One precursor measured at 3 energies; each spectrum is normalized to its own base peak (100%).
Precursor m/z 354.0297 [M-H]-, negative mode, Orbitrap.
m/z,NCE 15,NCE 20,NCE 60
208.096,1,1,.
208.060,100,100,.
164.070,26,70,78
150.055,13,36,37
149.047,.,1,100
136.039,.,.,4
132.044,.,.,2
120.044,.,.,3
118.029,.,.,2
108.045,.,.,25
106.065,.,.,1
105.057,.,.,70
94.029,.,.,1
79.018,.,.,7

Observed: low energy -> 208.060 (C10H10NO4-) base peak; high energy -> 149.047 (C8H7NO2-) base peak.
Q: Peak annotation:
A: 208.060 C10H10NO4-; 164.070 C9H10NO2-; 150.055 C8H8NO2-; 149.047 C8H7NO2-; 108.045 C6H6NO-; 105.057 C7H7N-
Q: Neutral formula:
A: C16H15Cl2NO4
Q: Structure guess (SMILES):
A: COC(=O)C1=C(C)NC(C)=C(C(=O)O)C1c1cccc(Cl)c1Cl
Q: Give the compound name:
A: 4-(2,3-Dichlorophenyl)-5-(methoxycarbonyl)-2,6-dimethyl-1,4-dihydropyridine-3-carboxylic acid
